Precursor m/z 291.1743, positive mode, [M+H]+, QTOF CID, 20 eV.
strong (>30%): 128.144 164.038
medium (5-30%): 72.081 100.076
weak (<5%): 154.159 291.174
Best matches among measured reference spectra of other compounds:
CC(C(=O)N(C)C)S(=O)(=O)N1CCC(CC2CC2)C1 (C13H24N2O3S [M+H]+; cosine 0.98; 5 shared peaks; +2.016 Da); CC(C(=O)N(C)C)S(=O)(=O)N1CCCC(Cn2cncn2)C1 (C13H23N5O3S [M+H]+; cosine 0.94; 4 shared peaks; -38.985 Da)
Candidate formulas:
C13H23F5O (+0.4 ppm), C13H26N2O3S (+2.1 ppm), C16H22F4 (+4.3 ppm), C14H19FN6 (+5.2 ppm), C11H23FN6S (-6.4 ppm); 14 CHNOPSFCl formulas within 10 ppm
Give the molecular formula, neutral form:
C13H26N2O3S
Q: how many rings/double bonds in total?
2
Structural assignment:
CC1CC(C)C(C)N(S(=O)(=O)C(C)C(=O)N(C)C)C1
Proper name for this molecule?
N,N-dimethyl-2-[(2,3,5-trimethylpiperidin-1-yl)sulfonyl]propanamide
